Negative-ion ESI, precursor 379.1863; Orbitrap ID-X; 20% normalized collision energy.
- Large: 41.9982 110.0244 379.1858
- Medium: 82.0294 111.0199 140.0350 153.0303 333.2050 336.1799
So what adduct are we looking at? [M-H]-. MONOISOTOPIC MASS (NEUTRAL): 380.1947. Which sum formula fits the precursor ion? C19H27N2O6-. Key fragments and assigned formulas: 336.1799 C18H26NO5-, 110.0244 C5H4NO2-, 41.9982 CNO-. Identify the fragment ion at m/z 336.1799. C18H26NO5-. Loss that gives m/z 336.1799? CHNO. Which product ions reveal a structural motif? 41.9982 = cyanate. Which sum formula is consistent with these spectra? C19H28N2O6. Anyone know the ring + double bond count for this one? 7. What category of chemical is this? Nucleosides, nucleotides, and analogues / Pyrimidine nucleosides. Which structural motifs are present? alcohol, pyrimidine, prenyl. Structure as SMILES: c1cc(=O)[nH]c(=O)n1C1OC(COCC=C(C)CCC=C(C)C)C(O)C1O. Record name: Simamycin.
